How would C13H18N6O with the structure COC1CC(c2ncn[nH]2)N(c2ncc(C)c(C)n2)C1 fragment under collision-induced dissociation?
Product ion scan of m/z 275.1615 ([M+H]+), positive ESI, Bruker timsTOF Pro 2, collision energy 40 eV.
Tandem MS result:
```
93.046 / 3 [C5H5N2+]
107.061 / 5 [C6H7N2+]
120.056 / 18 [C6H6N3+]
124.088 / 9 [C6H10N3+]
136.088 / 3 [C7H10N3+]
148.088 / 59 [C8H10N3+]
165.090 / 2
174.103 / 100 [C10H12N3+]
180.114 / 23 [C9H14N3O+]
206.130 / 8 [C11H16N3O+]
243.136 / 2 [C12H15N6+]
```
Collision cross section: 161.8
